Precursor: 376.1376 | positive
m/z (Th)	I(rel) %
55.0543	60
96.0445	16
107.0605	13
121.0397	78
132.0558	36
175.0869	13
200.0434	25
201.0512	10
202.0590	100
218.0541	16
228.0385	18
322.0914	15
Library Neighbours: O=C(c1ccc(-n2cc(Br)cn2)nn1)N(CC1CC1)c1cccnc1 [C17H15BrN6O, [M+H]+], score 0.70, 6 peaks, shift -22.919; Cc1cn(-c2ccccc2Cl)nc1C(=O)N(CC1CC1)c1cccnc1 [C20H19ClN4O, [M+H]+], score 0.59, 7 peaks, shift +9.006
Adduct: [M+H]+
Neutral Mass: 375.1307
Candidate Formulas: C16H21N7S2 (+0.9 ppm), C18H16F3N5O (-1.0 ppm), C14H22ClN5O5 (-1.7 ppm); 46 CHNOPSFCl formulas within 5 ppm
Formula: C18H16F3N5O
Precursor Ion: C18H17F3N5O+
Fragments: 322.0914 C14H11F3N5O+; 228.0385 C9H5F3N3O+; 202.0590 C8H7F3N3+; 200.0434 C8H5F3N3+; 132.0558 C7H6N3+; 121.0397 C6H5N2O+; 96.0445 C5H6NO+; 55.0543 C4H7+
Rdbe: 12
Smiles: Cn1c(C(F)(F)F)nc2cncc(C(=O)N(CC3CC3)c3cccnc3)c21
Instrument: Orbitrap ID-X
Collision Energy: NCE 60%
